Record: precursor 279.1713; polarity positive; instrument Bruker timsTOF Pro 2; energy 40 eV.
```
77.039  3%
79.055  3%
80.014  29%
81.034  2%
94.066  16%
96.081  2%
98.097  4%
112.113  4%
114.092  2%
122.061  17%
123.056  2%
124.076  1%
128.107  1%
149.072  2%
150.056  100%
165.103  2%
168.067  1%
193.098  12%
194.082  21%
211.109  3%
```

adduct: [M+H]+
formula: C15H22N2O3
groups: amide, morpholine
smiles: CCC1(C)CN(C(=O)c2onc3c2CCCC3)CCO1
